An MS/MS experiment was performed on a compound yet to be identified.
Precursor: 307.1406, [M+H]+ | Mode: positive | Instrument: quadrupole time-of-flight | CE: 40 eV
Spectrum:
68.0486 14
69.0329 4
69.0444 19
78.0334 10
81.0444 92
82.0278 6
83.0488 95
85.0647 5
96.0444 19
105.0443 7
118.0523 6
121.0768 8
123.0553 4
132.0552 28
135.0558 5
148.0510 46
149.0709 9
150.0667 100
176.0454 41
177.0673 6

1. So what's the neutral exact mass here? 306.1328
2. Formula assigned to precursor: C14H19N4O4+
3. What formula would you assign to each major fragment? 176.0454 C8H6N3O2+, 150.0667 C7H8N3O+, 148.0510 C7H6N3O+, 132.0552 C7H6N3+, 96.0444 C5H6NO+, 83.0488 C5H7O+, 81.0444 C4H5N2+, 69.0444 C3H5N2+
4. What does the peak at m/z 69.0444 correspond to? C3H5N2+
5. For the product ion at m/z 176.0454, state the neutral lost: C6H13NO2
6. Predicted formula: C14H18N4O4
7. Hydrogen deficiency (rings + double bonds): 8
8. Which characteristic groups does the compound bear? amide, methoxy, pyrazole
9. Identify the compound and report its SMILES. c1c(C(=O)NC2COCCC2OC)noc1Cn1cccn1
